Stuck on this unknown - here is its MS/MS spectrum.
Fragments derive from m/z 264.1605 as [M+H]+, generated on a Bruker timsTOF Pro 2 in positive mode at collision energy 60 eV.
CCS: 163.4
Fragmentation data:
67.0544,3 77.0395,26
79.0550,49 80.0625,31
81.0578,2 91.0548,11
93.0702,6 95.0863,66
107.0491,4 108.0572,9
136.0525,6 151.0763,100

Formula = C15H21NO3
Smiles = C=CC1OCCC1NC(=O)c1cc(CC)c(CC)o1
Name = rac-N-[(2R,3S)-2-ethenyloxolan-3-yl]-4,5-diethylfuran-2-carboxamide
